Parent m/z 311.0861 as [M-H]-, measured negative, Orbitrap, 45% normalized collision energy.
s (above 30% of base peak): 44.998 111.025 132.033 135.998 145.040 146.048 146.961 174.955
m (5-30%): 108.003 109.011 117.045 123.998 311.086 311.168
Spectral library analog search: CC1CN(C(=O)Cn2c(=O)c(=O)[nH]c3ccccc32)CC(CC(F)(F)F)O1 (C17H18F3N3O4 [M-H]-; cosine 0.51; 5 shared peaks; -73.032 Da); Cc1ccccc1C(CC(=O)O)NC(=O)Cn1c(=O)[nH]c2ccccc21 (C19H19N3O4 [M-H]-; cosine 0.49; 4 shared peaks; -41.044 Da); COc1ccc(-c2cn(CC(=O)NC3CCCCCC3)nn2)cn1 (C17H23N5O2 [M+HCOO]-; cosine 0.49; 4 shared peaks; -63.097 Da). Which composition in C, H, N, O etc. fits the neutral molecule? C17H16N2O2S. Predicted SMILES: CCSc1ccc(C(=O)N2CC(=O)Nc3ccccc32)cc1.
